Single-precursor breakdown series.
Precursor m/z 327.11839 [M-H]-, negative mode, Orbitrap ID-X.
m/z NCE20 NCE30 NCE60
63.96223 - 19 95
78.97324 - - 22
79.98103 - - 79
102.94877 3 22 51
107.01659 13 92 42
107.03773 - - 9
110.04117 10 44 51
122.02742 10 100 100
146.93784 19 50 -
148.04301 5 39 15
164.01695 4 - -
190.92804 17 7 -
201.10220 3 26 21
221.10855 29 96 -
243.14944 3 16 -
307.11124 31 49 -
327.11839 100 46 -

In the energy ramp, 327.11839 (C15H20FN2O3S-) starts as the base peak and 122.02742 (C3H8NO2S-) ends as it.
{"fragments": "307.11124 C15H19N2O3S-; 201.10220 C12H13N2O-; 148.04301 C5H10NO2S-; 122.02742 C3H8NO2S-; 110.04117 C6H5FN-; 107.01659 C3H7O2S-; 79.98103 H2NO2S-; 78.97324 HNO2S-", "formula": "C15H21FN2O3S", "smiles": "CCCS(=O)(=O)N1CCC(C(=O)Nc2ccccc2F)CC1"}
